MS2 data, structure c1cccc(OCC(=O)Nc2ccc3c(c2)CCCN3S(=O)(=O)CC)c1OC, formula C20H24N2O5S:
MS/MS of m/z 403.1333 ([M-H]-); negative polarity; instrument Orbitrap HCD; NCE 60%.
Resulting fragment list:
<63.9618, 1000>
<64.9696, 61>
<93.0009, 876>
<108.0210, 61>
<123.0444, 37>
